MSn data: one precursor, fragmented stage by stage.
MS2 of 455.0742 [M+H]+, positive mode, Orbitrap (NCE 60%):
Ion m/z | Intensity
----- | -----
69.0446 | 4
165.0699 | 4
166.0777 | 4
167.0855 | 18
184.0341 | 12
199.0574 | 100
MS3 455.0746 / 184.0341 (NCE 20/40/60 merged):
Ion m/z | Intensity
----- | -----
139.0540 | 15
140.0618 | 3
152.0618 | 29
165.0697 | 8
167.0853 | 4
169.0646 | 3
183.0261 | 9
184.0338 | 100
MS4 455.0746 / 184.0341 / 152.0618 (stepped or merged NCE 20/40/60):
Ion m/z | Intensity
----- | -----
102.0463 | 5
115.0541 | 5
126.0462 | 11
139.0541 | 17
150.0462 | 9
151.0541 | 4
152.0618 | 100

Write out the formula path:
C24H21Cl2N2OS+, minus C12H13Cl2N2O gives C12H8S+, minus S gives C12H8+
{"formula": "C24H20Cl2N2OS", "class": "Aryl thioethers", "smiles": "Clc1ccc(C(Cn2ccnc2)OCc2ccc(Sc3ccccc3)cc2)c(Cl)c1", "name": "Fenticonazole"}
